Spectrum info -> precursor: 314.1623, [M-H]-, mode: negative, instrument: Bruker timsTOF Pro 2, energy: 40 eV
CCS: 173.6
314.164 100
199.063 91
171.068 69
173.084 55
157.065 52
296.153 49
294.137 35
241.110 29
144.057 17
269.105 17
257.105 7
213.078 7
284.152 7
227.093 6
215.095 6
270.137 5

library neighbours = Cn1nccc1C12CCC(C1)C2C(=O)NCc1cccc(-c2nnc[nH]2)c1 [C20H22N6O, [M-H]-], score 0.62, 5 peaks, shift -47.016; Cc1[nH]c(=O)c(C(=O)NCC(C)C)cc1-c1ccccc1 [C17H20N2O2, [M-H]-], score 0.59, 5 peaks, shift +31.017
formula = C16H21N5O2
fragments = 296.153 C16H18N5O-, 269.105 C14H13N4O2-, 241.110 C13H13N4O-, 199.063 C10H7N4O-, 173.084 C9H9N4-, 171.068 C9H7N4-, 157.065 C11H9O-, 144.057 C8H6N3-
smiles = CN1CC(O)C(CC(=O)NCc2cccc(-c3nnc[nH]3)c2)C1
